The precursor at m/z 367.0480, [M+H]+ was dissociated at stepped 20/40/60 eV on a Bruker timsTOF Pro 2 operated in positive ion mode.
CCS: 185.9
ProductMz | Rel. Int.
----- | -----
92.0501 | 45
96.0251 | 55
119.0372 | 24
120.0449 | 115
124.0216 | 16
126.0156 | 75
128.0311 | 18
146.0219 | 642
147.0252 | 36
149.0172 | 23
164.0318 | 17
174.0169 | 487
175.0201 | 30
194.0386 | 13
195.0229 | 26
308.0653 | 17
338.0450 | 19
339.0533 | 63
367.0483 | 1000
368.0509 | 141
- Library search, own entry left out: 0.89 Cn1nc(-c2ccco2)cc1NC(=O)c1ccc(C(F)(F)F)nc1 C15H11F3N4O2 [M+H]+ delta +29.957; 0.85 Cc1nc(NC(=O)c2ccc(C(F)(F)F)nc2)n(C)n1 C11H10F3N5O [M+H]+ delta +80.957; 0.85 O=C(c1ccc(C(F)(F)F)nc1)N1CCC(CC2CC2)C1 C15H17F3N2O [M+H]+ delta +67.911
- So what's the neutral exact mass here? 366.0398
- What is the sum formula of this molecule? C15H9F3N4O2S
- functional_groups: amide, pyridine, furan, trifluoromethyl
- Structure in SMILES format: O=C(Nc1nnc(C=Cc2ccco2)s1)c1ccc(C(F)(F)F)nc1
